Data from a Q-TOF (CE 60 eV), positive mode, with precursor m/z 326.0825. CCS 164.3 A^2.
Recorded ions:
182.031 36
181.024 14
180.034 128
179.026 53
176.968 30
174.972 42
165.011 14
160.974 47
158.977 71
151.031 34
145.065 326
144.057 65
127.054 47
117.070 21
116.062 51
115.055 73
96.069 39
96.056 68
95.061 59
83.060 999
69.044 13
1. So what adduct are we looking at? [M+H]+
2. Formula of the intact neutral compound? C15H17Cl2N3O
3. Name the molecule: 8,9-dichloro-N-[(1-methyl-1H-imidazol-5-yl)methyl]-2,3,4,5-tetrahydro-1-benzoxepin-5-amine
4. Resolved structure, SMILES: Cn1cncc1CNC1CCCOc2c1ccc(Cl)c2Cl
